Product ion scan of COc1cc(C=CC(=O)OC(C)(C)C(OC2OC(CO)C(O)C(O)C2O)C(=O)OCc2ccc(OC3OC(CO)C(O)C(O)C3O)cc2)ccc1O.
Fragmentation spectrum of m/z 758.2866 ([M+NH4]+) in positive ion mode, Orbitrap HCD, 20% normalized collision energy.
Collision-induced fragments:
# Ion m/z,rel_int
177.055,100
107.049,80
283.097,12
311.113,11
159.044,5
339.107,3
151.039,2
